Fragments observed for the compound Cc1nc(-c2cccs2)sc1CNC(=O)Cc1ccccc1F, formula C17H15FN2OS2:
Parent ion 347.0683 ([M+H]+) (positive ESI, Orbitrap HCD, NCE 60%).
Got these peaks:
44.979 5
68.049 5
73.011 4
85.011 35
102.037 6
109.045 11
110.006 8
126.967 71
182.009 20
194.009 100
195.017 7
